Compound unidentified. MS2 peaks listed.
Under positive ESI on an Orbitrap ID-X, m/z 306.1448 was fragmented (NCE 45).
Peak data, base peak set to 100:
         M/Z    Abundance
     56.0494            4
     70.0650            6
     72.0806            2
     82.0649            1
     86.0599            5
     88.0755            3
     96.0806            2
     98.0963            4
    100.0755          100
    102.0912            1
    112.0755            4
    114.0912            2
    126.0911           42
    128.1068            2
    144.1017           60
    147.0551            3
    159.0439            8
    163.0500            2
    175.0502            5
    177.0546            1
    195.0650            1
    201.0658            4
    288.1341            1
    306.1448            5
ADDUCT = [M+H]+
NEUTRAL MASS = 305.1376
PRECURSOR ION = C15H20N3O4+
FRAGMENTS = 159.0439 C10H7O2+, 144.1017 C7H14NO2+, 126.0911 C7H12NO+, 100.0755 C5H10NO+, 70.0650 C4H8N+
DIAGNOSTIC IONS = 100.0755 = methylene-morpholinium
FORMULA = C15H19N3O4
RDBE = 8
GROUPS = alcohol, tertiary amine, benzene ring, morpholine
SMILES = OC(COc1ccc(-c2nnco2)cc1)CN1CCOCC1
